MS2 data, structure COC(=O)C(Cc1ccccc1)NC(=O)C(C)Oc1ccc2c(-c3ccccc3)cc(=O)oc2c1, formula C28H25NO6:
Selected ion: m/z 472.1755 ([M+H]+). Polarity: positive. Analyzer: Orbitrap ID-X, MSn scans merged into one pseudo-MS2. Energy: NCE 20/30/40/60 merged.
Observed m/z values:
<peaks>
m/z = 77.0385 rel = 0.30 ion = C6H5+
m/z = 91.0541 rel = 0.13 ion = C7H7+
m/z = 95.0491 rel = 0.16
m/z = 103.0541 rel = 0.51 ion = C8H7+
m/z = 105.0698 rel = 0.10 ion = C8H9+
m/z = 120.0806 rel = 1.00 ion = C8H10N+
m/z = 146.0963 rel = 0.29 ion = C10H12N+
m/z = 165.0699 rel = 0.36
m/z = 206.1175 rel = 0.12 ion = C12H16NO2+
m/z = 239.0701 rel = 0.12 ion = C15H11O3+
m/z = 265.0857 rel = 0.44 ion = C17H13O3+
m/z = 412.1543 rel = 0.23 ion = C26H22NO4+
</peaks>
